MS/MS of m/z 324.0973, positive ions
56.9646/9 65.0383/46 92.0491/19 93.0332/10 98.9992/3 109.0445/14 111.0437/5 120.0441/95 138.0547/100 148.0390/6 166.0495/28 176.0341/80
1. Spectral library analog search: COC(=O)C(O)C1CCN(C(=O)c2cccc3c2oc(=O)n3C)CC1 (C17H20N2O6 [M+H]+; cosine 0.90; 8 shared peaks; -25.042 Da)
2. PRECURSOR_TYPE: [M+H]+
3. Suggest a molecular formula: C17H13N3O4
4. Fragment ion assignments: 148.0390 C8H6NO2+, 120.0441 C7H6NO+, 93.0332 C6H5O+, 92.0491 C6H6N+, 65.0383 C5H5+
5. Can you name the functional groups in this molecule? methoxy; benzene ring
6. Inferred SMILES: COc1cccc(-c2noc(-c3cccc4c3oc(=O)n4C)n2)c1
7. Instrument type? Orbitrap ID-X
8. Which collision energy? NCE 60
